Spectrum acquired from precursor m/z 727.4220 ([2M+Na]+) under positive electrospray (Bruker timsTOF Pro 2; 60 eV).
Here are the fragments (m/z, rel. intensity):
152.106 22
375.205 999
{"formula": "C22H28N2O2", "fragments": "375.205 C22H28N2NaO2+", "rdbe": "10", "smiles": "c1cccc(-c2cccc(CCNC(=O)N3CCCC(C)(O)CC3)c2)c1"}
